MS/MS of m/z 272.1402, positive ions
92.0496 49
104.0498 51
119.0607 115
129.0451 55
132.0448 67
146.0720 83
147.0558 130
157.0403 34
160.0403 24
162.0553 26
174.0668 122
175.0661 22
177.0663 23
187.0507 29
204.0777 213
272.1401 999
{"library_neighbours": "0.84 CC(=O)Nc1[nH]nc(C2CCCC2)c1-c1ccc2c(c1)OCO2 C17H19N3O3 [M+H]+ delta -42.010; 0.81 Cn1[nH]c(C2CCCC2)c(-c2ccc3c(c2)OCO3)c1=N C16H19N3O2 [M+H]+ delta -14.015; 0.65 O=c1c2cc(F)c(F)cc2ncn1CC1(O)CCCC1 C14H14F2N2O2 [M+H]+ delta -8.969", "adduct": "[M+H]+", "formula": "C15H17N3O2", "fragments": "204.0777 C10H10N3O2+, 174.0668 C9H8N3O+, 157.0403 C9H5N2O+, 146.0720 C8H8N3+, 119.0607 C7H7N2+", "groups": "benzene ring, pyrazole", "smiles": "Nc1[nH]nc(C2CCCC2)c1-c1ccc2c(c1)OCO2", "instrument": "Bruker timsTOF Pro 2", "collision_energy": "stepped 20/40/60 eV", "ccs": "167.0"}
